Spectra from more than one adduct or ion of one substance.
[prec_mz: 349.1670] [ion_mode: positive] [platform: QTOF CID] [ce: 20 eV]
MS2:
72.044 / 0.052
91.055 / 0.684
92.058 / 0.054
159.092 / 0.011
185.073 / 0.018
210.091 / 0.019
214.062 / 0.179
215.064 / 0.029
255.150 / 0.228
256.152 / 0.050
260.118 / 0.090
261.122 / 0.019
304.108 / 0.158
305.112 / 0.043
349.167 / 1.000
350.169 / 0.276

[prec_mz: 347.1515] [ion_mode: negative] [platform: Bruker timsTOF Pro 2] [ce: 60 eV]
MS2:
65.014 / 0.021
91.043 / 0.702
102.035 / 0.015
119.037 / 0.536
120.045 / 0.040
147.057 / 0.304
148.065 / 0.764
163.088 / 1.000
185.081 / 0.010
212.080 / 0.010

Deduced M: 348.1597 from 349.1670 as [M+H]+; 348.1588 from 347.1515 as [M-H]-.
FORMULA: C20H20N4O2
FRAGMENTS: from the [M+H]+ precursor, 304.108 C18H14N3O2+; 260.118 C17H14N3+; 214.062 C11H8N3O2+; 91.055 C7H7+; 72.044 C3H6NO+
SMILES: c1(Cn2cc(C(=O)Nc3ccc(C(=O)N(C)C)cc3)cn2)ccccc1
